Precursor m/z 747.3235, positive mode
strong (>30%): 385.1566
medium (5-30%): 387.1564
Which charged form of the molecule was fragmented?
[2M+Na]+
Suggest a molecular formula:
C19H26N2O3S
Instrument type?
Bruker timsTOF Pro 2
Which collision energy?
40 eV
CCS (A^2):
274.2
